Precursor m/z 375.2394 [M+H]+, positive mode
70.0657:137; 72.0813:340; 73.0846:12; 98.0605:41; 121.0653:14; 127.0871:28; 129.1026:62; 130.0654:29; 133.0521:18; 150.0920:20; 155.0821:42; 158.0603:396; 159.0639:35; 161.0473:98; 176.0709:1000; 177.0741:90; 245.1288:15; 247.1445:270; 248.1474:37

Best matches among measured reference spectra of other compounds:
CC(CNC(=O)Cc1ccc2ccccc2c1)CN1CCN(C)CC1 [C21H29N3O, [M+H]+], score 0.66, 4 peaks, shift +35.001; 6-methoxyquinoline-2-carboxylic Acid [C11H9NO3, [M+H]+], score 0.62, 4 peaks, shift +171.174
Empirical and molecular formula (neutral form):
C20H30N4O3
Any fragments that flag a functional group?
70.0657 = pyrrolinium (proline/pyrrolidine immonium)
Enter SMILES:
CNC(=O)C1CCCN1C(=O)NCC(c1cccc(OC)c1)N1CCCC1
Which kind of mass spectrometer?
Bruker timsTOF Pro 2
Energy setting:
40 eV
Collision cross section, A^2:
188.2
